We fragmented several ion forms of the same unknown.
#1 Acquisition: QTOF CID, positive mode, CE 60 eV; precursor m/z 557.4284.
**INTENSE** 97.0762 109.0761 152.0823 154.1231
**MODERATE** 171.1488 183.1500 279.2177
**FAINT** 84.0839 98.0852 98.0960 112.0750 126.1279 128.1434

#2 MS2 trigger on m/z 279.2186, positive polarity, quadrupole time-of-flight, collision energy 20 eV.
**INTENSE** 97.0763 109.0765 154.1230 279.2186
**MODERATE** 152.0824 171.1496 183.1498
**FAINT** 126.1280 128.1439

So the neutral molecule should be 278.2106 from 557.4284 as [2M+H]+; 278.2113 from 279.2186 as [M+H]+.
formula	C15H26N4O
fragments	from the [2M+H]+ precursor, 279.2177 C15H27N4O+, 154.1231 C9H16NO+, 152.0823 C7H10N3O+, 109.0761 C6H9N2+, 97.0762 C5H9N2+
smiles	c1(C)n[nH]c(C)c1CNC(=O)N1CCC(C)CC(C)C1
name	N-[(3,5-dimethyl-1H-pyrazol-4-yl)methyl]-3,5-dimethylazepane-1-carboxamide
